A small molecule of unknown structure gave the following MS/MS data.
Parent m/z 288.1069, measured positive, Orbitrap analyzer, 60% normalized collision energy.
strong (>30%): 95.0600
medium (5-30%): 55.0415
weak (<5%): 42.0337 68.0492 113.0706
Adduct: [M+H]+
Neutral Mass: 287.0994
Fragments: 95.0600 C5H7N2+, 42.0337 C2H4N+
Formula: C11H12F3N5O
Smiles: Cn1ccc(CNC(=O)c2cc(C(F)(F)F)n(C)n2)n1
